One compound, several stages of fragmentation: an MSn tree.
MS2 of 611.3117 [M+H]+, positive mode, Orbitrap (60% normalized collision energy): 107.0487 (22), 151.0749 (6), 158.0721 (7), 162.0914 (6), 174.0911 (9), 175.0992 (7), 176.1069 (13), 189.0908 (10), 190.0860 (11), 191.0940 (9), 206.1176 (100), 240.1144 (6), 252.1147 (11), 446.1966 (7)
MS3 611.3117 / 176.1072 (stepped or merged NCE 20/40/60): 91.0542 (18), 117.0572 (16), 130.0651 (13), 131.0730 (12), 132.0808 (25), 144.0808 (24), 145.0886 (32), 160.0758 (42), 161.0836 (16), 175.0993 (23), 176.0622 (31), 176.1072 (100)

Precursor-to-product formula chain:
C37H43N2O6+, minus C26H29NO5 gives C11H14NO+
formula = C37H42N2O6
smiles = COc1cc2c(cc1OC)C(Cc1ccc(O)c(Oc3cc4c(cc3OC)CCN(C)C4Cc3ccc(O)cc3)c1)N(C)CC2
name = Liensinine
